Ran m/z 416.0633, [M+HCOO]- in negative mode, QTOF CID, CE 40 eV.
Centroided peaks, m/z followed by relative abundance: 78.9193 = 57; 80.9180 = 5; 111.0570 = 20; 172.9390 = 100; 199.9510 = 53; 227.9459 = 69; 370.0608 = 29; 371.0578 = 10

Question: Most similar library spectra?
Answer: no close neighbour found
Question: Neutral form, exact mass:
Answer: 371.0645
Question: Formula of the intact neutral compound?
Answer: C15H19BrFN3O2
Question: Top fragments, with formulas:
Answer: 199.9510 C7H4BrFN-, 172.9390 C6H3BrF-, 78.9193 Br-
Question: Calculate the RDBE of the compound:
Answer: 7
Question: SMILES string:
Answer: CCC(=O)N1CCC(NC(=O)NCc2ccc(Br)c(F)c2)C1
